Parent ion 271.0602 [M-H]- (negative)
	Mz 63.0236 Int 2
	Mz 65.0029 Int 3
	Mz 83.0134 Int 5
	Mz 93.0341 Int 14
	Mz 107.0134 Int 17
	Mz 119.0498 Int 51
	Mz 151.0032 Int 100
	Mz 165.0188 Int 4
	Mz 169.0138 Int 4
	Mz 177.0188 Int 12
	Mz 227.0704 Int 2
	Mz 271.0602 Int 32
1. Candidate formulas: C8H15ClF2N4S (+0.3 ppm), C10H13ClN4O3 (-0.5 ppm), C8H9FN6O4 (+2.0 ppm), C13H14F2O2S (-2.9 ppm), C15H12O5 (-3.7 ppm); 17 CHNOPSFCl formulas within 5 ppm
2. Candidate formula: C15H12O5
3. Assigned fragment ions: 177.0188 C9H5O4-, 165.0188 C8H5O4-, 151.0032 C7H3O4-, 119.0498 C8H7O-, 107.0134 C6H3O2-, 93.0341 C6H5O-
4. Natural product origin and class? Shikimates and Phenylpropanoids; Flavonoids; Flavanones
5. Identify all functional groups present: ketone; phenol; benzene ring
6. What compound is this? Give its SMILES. O=C1CC(c2ccc(O)cc2)Oc2cc(O)cc(O)c21
7. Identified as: naringenin
8. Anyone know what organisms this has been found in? Solanum lycopersicum, Prunus persica and others
9. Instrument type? Orbitrap ID-X
10. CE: NCE 30
